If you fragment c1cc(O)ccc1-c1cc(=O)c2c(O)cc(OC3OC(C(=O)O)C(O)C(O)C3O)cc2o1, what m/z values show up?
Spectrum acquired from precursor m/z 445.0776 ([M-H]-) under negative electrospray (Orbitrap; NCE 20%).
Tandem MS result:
big peaks (over 30%): m/z 113.0240; 269.0444
mid-size peaks (5 to 30%): m/z 85.0290; 175.0242; 445.0768
small peaks (up to 5%): m/z 59.0134; 99.0083; 103.0033
